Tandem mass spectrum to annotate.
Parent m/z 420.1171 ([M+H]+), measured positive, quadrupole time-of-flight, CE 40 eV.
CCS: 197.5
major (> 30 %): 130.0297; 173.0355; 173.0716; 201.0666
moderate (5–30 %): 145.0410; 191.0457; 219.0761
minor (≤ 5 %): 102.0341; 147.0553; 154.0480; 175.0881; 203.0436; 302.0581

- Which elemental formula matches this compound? C20H16F3N3O4
- Enter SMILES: c1ccc(NC(=O)COC(=O)c2nn(CC)c(=O)c3ccccc23)c(C(F)(F)F)c1
